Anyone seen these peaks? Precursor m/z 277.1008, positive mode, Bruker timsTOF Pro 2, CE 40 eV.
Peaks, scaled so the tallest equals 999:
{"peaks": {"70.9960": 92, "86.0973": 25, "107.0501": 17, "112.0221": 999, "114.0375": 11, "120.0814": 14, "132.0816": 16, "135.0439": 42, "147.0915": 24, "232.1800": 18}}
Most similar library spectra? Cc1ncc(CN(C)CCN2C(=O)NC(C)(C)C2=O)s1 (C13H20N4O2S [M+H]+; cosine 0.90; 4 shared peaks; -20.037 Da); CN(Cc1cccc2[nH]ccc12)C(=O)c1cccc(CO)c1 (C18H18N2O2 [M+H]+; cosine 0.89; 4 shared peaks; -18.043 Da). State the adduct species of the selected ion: [M+H]+. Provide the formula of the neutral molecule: C14H16N2O2S. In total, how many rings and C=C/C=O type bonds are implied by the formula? 8. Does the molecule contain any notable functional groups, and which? carboxylic acid; tertiary amine; benzene ring; thiazole. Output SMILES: c1(C(=O)O)ccc(CN(C)Cc2cnc(C)s2)cc1.
